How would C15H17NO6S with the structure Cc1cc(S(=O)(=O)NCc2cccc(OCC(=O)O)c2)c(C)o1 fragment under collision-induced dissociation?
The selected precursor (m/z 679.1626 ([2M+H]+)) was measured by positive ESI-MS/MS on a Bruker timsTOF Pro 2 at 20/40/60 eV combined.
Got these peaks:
165.055 100
276.123 19
323.059 17
259.097 17
265.053 12
107.050 12
340.086 9
277.107 3
Collision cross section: 235.7
